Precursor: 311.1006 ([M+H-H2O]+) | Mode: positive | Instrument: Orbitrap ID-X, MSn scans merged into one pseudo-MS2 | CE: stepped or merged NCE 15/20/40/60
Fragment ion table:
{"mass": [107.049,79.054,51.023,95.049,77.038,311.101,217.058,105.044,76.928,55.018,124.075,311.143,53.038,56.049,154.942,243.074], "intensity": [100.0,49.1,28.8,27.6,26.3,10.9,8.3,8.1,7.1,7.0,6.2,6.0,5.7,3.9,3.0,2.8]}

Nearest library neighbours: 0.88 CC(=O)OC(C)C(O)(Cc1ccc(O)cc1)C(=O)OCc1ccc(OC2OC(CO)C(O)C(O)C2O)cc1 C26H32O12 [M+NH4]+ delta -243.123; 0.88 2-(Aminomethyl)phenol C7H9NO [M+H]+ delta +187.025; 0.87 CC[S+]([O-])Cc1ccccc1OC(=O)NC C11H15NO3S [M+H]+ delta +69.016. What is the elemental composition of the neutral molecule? C15H15F3N2O3. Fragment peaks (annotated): 217.058 C9H8F3N2O+, 107.049 C7H7O+, 105.044 C6H5N2+, 95.049 C6H7O+, 79.054 C6H7+, 77.038 C6H5+, 55.018 C3H3O+, 51.023 C4H3+. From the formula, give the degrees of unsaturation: 8. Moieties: alcohol; urea; benzene ring; furan; trifluoromethyl. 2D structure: O=C(NCCC(O)c1ccco1)Nc1ccc(C(F)(F)F)cc1.
